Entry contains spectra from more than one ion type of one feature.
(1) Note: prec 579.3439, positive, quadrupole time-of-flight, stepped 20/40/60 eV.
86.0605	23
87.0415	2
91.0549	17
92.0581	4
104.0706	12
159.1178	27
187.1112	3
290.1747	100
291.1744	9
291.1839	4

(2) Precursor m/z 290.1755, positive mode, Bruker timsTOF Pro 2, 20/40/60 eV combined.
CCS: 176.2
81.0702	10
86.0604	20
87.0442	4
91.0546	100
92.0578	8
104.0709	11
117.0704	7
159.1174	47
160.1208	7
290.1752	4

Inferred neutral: 289.1683 from 579.3439 as [2M+H]+; 289.1682 from 290.1755 as [M+H]+
Neutral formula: C17H23NO3. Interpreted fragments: from the [2M+H]+ precursor, 290.1747 C17H24NO3+; 159.1178 C12H15+; 104.0706 C4H10NO2+; 91.0549 C7H7+; 86.0605 C4H8NO+. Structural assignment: O=C(O)CCCNC(=O)C1CCC(c2ccccc2)CC1.
